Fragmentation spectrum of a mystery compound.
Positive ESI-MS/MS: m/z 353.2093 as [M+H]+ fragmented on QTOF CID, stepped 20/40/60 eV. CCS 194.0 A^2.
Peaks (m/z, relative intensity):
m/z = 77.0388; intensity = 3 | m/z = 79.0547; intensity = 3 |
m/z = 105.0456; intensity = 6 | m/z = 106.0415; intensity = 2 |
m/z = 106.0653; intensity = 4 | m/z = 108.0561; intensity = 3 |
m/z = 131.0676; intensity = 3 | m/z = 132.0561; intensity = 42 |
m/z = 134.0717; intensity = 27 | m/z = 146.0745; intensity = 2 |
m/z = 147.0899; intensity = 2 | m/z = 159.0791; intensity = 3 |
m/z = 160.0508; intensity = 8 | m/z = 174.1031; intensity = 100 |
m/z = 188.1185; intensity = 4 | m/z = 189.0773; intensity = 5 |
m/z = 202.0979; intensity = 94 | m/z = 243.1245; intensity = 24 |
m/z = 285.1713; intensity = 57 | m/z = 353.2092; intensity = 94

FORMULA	C19H24N6O
SMILES	c1cn(C2CCCN(C(=O)c3cc(C)nc4c3cnn4C(C)C)C2)cn1
